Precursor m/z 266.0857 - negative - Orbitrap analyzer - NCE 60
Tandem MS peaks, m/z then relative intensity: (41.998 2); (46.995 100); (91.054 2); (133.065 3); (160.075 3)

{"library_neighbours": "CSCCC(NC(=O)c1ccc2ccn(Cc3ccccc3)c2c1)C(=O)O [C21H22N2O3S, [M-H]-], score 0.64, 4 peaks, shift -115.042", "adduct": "[M-H]-", "formula": "C13H17NO3S", "smiles": "CSCCC(NC(=O)c1ccc(C)cc1)C(=O)O"}
